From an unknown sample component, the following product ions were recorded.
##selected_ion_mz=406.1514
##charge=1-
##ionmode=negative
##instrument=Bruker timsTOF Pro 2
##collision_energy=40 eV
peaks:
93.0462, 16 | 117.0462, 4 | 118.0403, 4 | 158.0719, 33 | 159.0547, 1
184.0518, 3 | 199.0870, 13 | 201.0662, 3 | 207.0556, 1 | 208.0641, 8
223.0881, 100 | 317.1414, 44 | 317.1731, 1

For [M+HCOO]- the neutral molecule weighs 406.1514 - 44.9982 = 361.1532.
Note: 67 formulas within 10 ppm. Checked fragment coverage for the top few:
C15H20ClN9 +0.5 ppm, 100%
C20H19N5O2 -1.9 ppm, 100%
C11H21FN9O2P -2.2 ppm, 100%
C18H18F3N5 +4.9 ppm, 100%
C17H20FN5O3 -5.0 ppm, 100%
Explained-intensity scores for C20H19N5O2 and C15H20ClN9 are indistinguishable; the molecular formula is C20H19N5O2 (-1.9 ppm, RDBE 14).
The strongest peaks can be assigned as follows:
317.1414 C19H17N4O-, loss of C2H3NO3
223.0881 C14H11N2O-, loss of C7H9N3O3
208.0641 C11H6N5-, loss of C10H14O4
158.0719 C9H8N3-, loss of C12H12N2O4
118.0403 C6H4N3-, loss of C15H16N2O4
117.0462 C7H5N2-, loss of C14H15N3O4
93.0462 C5H5N2-, loss of C16H15N3O4
Here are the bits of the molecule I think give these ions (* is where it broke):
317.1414 *C1c2ccccc2CCN1C(=O)c1cnn(-c2ccncc2)c1C
158.0719 *c1cnn(-c2ccncc2)c1C
Result: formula C20H19N5O2, SMILES c1ccc2c(c1)CCN(C(=O)c1cnn(-c3ccncc3)c1C)C2C(N)=O
